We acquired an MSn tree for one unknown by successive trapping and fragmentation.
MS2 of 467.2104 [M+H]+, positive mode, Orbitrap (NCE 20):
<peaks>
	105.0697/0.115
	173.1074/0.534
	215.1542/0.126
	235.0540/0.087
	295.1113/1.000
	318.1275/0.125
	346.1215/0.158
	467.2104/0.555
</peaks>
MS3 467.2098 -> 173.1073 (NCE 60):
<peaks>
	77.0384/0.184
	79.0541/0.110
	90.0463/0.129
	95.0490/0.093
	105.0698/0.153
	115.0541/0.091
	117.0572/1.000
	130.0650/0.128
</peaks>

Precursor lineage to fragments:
C25H31N4O3S+ -(C14H18N2O3S)-> C11H13N2+
1. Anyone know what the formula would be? C25H30N4O3S
2. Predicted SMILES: c1cccc(-n2nc(C)c(S(=O)(=O)N3CCC(C(=O)NCCc4ccccc4)CC3)c2C)c1
3. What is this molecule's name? 1-[(3,5-dimethyl-1-phenyl-1H-pyrazol-4-yl)sulfonyl]-N-(2-phenylethyl)piperidine-4-carboxamide
